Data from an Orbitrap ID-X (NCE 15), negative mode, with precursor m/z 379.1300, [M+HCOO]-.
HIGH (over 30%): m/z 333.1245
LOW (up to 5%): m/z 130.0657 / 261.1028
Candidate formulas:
C20H18N2O3 (+0.2 ppm), C13H23F4O3P (-0.9 ppm), C15H21F3N2OS (-2.6 ppm); 31 CHNOPSFCl formulas within 5 ppm
Write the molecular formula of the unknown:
C20H18N2O3
Neutral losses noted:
CH2O2 (formic acid from the adduct) to 333.1245
Proposed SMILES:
Cc1[nH]c2ccccc2c1C1c2ccccc2C(=O)N1CCC(=O)O
